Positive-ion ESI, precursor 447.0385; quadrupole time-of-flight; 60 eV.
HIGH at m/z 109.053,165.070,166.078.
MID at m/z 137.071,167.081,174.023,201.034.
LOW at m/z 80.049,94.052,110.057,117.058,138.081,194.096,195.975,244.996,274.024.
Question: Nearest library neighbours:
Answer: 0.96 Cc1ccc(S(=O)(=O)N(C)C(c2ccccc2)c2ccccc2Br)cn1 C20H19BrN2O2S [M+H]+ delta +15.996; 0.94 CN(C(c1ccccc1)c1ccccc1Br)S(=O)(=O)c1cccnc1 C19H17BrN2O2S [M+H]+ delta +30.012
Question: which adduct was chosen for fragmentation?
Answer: [M+H]+
Question: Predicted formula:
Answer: C20H19BrN2O3S
Question: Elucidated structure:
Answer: COc1cncc(S(=O)(=O)N(C)C(c2ccccc2)c2ccccc2Br)c1
